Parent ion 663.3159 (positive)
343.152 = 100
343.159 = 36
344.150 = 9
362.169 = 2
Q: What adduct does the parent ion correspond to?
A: [2M+Na]+
Q: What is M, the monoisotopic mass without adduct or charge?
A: 320.1637
Q: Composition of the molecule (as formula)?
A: C19H20N4O
Q: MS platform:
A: Bruker timsTOF Pro 2
Q: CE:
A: 60 eV
Q: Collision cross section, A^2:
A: 253.7
